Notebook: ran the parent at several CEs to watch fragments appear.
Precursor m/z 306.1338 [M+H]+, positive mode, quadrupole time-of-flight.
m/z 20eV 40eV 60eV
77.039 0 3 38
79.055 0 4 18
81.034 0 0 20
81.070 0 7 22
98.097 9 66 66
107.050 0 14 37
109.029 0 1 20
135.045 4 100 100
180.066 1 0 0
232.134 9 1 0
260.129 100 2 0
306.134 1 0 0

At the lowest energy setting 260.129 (C15H18NO3+) is the base peak; at the highest, 135.045 (C8H7O2+) is.
Which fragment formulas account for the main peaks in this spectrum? 260.129 C15H18NO3+; 135.045 C8H7O2+; 109.029 C6H5O2+; 107.050 C7H7O+; 98.097 C6H12N+; 81.070 C6H9+; 81.034 C5H5O+; 79.055 C6H7+. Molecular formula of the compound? C16H19NO5. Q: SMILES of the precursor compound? O=C(NC1(C(=O)O)CCCCC1)C1COc2ccccc2O1.
